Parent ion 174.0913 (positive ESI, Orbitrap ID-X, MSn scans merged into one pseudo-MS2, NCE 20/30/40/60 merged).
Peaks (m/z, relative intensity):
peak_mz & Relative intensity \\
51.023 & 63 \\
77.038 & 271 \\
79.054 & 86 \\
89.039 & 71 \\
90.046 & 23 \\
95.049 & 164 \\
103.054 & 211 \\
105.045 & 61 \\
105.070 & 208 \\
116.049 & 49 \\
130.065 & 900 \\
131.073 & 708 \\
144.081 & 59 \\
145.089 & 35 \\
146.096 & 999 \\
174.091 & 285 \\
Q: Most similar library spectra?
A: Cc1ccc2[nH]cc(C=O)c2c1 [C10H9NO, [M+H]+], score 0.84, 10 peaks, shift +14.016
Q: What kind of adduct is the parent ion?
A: [M+H]+
Q: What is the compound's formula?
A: C11H11NO
Q: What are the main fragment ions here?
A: 146.096 C10H12N+; 131.073 C9H9N+; 130.065 C9H8N+
Q: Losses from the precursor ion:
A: CO (carbon monoxide) to 146.096
Q: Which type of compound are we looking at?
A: Organoheterocyclic compounds > Indoles and derivatives
Q: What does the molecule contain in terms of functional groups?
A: aldehyde, benzene ring, indole
Q: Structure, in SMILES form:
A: Cc1cccc2c(C=O)cn(C)c12
Q: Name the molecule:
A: 1,7-dimethyl-1H-indole-3-carbaldehyde
Q: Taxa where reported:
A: Lyngbya majuscula
